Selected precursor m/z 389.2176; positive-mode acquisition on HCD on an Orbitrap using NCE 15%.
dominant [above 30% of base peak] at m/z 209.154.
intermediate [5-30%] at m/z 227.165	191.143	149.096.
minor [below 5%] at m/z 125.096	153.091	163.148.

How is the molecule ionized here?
[M+H]+
Which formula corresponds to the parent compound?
C19H32O8
How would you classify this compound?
Fatty acyl glycosides
Which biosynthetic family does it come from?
Terpenoids; Apocarotenoids
Assigned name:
icariside B5
Q: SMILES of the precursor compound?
CC1=CC(=O)CC(C)(C)C1(O)CCC(C)OC1OC(CO)C(O)C(O)C1O
